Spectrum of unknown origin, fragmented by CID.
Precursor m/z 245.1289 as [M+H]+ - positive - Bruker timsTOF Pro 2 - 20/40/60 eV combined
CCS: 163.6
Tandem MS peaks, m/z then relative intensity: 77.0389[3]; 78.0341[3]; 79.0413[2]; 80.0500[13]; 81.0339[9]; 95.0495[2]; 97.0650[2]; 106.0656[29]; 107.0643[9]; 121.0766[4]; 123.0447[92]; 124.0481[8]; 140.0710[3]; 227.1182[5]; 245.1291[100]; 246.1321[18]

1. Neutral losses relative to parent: H2O (water) to 227.1182
2. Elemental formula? C14H16N2O2
3. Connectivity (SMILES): Cc1cc(C(=O)NC(C)c2cccnc2)c(C)o1
